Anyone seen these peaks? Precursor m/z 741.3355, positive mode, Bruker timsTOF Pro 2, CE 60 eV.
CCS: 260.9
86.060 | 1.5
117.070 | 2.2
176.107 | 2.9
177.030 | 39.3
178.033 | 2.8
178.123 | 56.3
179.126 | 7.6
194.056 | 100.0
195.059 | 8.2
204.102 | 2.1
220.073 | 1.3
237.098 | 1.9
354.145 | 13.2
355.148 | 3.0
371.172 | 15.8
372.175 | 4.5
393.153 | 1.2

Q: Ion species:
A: [2M+H]+
Q: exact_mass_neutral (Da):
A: 370.1641
Q: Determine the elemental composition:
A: C19H22N4O4
Q: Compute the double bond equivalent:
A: 11
Q: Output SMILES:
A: COc1ncc(NC(=O)N2CCOCC2Cc2ccccc2)cc1C(N)=O
